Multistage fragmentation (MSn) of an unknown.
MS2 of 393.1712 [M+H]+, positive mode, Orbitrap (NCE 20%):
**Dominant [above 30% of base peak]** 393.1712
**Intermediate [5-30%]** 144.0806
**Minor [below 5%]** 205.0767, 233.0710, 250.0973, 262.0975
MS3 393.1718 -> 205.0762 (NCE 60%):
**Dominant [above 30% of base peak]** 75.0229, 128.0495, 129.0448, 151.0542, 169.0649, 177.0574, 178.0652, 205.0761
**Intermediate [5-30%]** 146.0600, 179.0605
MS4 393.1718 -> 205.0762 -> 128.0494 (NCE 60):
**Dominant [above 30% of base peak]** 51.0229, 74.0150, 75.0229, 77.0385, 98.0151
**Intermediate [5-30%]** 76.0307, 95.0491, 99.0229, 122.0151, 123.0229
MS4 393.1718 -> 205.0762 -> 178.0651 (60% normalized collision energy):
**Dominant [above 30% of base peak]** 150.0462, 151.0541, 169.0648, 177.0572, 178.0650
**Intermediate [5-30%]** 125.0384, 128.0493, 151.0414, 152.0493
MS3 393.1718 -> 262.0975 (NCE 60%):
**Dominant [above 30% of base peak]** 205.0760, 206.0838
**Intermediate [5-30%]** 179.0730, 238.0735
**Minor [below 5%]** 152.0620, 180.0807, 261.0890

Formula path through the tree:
C25H21N4O+ -(C11H12N2O)-> C14H9N2+ -(C5H3N)-> C9H6N+
C25H21N4O+ -(C11H12N2O)-> C14H9N2+ -(CHN)-> C13H8N+
C25H21N4O+ -(C9H9N)-> C16H12N3O+
{"formula": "C25H20N4O", "smiles": "O=C(NCCc1c[nH]c2ccccc12)c1cc(-c2cccnc2)nc2ccccc12"}
